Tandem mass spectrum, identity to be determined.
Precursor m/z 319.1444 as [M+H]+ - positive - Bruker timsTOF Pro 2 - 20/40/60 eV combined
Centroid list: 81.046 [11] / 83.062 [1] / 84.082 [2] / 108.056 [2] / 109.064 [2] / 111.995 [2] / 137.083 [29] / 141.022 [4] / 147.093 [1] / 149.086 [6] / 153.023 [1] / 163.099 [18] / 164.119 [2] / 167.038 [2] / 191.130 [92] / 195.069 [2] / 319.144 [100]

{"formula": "C15H19ClN6", "smiles": "CNc1cc(N2CCCC2CNc2ncccc2Cl)ncn1"}
